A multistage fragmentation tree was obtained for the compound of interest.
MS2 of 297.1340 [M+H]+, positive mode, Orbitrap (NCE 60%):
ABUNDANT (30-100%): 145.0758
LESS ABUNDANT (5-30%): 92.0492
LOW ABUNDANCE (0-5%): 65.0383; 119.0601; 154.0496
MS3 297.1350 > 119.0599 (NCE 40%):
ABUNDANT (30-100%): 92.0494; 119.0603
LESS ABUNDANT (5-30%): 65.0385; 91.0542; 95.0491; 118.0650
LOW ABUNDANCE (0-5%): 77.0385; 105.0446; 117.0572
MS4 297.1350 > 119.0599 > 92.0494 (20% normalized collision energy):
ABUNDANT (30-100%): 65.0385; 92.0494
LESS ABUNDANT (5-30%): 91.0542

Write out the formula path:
C16H17N4O2+ -(C9H10N2O2)-> C7H7N2+ -(CHN)-> C6H6N+
Deduce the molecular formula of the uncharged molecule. C16H16N4O2
SMILES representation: C1(c2cc(C(=O)NC(C)c3nc4ccccc4[nH]3)no2)CC1
